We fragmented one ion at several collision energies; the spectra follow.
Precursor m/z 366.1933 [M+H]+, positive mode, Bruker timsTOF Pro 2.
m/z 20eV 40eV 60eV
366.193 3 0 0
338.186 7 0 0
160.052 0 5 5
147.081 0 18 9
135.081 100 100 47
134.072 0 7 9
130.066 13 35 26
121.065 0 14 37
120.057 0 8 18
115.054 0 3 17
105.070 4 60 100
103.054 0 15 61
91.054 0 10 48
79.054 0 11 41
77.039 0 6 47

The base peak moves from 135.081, C9H11O+, at the lowest energy to 105.070, C8H9+, at the highest.
What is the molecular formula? C20H23N5O2. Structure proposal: COc1ccc(CCNC(=O)Cn2nnc(Cc3ccc(C)cc3)n2)cc1.
